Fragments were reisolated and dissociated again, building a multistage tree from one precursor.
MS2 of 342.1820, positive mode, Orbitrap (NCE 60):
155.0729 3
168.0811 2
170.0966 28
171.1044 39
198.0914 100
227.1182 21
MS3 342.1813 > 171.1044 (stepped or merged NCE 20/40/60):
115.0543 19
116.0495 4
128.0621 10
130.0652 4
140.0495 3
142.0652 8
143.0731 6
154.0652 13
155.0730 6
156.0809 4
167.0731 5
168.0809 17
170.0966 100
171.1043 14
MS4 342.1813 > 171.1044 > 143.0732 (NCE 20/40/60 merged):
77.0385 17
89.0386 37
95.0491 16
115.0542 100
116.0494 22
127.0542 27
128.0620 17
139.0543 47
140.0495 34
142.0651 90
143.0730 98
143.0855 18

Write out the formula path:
C19H24N3O3+ -(C7H11N2O3)-> C12H13N+ -(C2H4)-> C10H9N+
ADDUCT: [M+H]+
FORMULA: C19H23N3O3
SMILES: CCc1nc2ccccc2c(C(=O)NCC(=O)N2CCOCC2)c1C
